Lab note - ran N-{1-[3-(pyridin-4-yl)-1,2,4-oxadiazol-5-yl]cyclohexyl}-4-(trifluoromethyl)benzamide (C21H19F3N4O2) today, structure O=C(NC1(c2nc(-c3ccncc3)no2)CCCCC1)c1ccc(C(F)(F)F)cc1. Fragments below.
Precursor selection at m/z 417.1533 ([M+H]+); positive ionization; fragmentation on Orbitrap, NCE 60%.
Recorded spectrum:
above 30% of base peak:
105.0443	121.0392	148.0501	173.0206
